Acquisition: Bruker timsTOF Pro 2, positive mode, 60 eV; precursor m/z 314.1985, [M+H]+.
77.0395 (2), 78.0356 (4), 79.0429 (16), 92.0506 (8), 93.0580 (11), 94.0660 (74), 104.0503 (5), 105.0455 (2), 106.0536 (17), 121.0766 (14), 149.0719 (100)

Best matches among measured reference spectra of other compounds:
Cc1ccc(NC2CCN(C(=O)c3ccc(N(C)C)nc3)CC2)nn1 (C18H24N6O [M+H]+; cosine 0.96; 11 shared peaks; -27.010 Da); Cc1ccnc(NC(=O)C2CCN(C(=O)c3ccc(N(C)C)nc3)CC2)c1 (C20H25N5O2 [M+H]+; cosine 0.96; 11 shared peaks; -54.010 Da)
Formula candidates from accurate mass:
C17H23N5O (+3.1 ppm), C11H25F2N5O3 (-4.2 ppm), C16H27NO5 (+7.3 ppm), C14H27N5OS (-7.7 ppm); 15 CHNOPSFCl formulas within 10 ppm
Elemental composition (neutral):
C17H23N5O
Assigned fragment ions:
149.0719 C8H9N2O+, 121.0766 C7H9N2+, 106.0536 C6H6N2+, 104.0503 C7H6N+, 94.0660 C6H8N+, 93.0580 C6H7N+, 92.0506 C6H6N+, 79.0429 C5H5N+
For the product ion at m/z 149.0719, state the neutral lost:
C9H15N3
Number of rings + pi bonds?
9
Substructure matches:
amide; pyridine; piperidine; imidazole
What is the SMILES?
CN(C)c1ccc(C(=O)N2CCCC(c3nccn3C)C2)cn1
Compound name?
N,N-dimethyl-5-[3-(1-methyl-1H-imidazol-2-yl)piperidine-1-carbonyl]pyridin-2-amine
